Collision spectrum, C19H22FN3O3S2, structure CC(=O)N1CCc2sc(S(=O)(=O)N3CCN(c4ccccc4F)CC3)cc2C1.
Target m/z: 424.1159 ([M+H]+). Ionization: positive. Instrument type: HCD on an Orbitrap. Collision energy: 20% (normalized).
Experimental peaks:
74.0962, 11; 138.0714, 9; 177.0824, 5; 178.0902, 2; 179.0979, 88; 180.0478, 3; 180.1057, 53; 243.0599, 29; 382.1055, 4; 424.1158, 100
